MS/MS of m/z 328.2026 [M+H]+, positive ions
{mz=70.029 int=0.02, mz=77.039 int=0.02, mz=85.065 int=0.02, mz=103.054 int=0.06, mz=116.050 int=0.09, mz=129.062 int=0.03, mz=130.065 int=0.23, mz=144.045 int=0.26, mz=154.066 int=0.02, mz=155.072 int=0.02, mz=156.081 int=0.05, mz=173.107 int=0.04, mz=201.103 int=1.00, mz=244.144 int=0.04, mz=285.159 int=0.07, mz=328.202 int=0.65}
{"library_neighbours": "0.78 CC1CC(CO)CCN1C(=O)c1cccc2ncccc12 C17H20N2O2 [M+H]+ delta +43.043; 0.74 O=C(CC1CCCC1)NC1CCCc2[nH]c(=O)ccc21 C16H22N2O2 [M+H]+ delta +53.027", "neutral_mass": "327.1947", "candidate_formulas": "C14H28F3N3S (-0.9 ppm), C19H25N3O2 (+2.0 ppm), C16H29ClF3N (+3.9 ppm), C13H27F2N3O4 (-5.0 ppm), C12H22FN9O (+6.7 ppm); 27 CHNOPSFCl formulas within 10 ppm", "formula": "C19H25N3O2", "smiles": "NCCCn1ccc2cc(C(=O)N3CCOCC34CCC4)ccc21", "instrument": "Bruker timsTOF Pro 2", "collision_energy": "stepped 20/40/60 eV", "ccs": "183.1"}
